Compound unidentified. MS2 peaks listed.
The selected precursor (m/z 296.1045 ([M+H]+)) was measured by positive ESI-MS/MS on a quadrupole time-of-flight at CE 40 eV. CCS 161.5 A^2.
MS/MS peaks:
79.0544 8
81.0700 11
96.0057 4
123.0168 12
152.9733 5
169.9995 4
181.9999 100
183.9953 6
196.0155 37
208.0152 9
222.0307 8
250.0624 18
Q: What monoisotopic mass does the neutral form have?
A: 295.0966
Q: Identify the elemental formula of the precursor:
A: C11H17F3N3OS+
Q: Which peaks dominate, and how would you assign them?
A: 250.0624 C9H11F3N3S+, 196.0155 C5H5F3N3S+, 181.9999 C4H3F3N3S+
Q: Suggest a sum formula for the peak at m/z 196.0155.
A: C5H5F3N3S+
Q: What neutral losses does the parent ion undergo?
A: C2H6O (ethanol) to 250.0624
Q: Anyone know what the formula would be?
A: C11H16F3N3OS
Q: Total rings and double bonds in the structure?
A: 4
Q: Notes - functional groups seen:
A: aniline nitrogen; piperidine; trifluoromethyl
Q: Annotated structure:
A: n1nc(C(F)(F)F)sc1N1CCC(COCC)CC1
